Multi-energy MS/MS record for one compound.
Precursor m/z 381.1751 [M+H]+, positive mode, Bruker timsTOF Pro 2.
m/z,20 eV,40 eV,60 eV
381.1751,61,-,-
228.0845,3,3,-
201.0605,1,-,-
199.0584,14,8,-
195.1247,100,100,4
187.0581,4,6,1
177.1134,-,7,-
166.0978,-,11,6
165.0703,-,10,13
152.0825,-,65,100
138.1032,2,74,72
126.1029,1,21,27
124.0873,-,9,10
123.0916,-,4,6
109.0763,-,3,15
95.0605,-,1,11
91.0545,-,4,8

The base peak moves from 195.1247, C9H15N4O+, at the lowest energy to 152.0825, C7H10N3O+, at the highest.
Question: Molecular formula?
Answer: C21H24N4OS
Question: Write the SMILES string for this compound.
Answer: Cc1nn(C)c(C)c1NC(=O)CN1CCc2sccc2C1c1ccccc1
